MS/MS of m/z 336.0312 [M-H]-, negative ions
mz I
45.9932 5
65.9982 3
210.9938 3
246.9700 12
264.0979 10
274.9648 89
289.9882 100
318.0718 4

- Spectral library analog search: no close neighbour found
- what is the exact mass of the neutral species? 337.0385
- Predicted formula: C15H13Cl2N3O2
- Molecule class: Indolecarboxylic acids and derivatives
- Please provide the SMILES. CCOC(=O)c1c(C(C#N)=CN)c2ccc(Cl)c(Cl)c2n1C
- What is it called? KH-CB19
- MS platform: Orbitrap ID-X, MSn scans merged into one pseudo-MS2
- Which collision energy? merged NCE 15/20/40/60
